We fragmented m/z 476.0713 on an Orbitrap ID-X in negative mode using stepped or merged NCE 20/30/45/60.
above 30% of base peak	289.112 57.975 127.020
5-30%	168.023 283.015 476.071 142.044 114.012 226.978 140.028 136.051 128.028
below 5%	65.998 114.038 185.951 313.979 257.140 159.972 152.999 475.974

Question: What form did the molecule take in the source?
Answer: [M-H]-
Question: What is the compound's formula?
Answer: C21H21Cl2N5O2S
Question: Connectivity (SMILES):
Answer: CC(NC(=O)CSc1nnc(CC(=O)Nc2ccc(Cl)c(Cl)c2)n1C)c1ccccc1
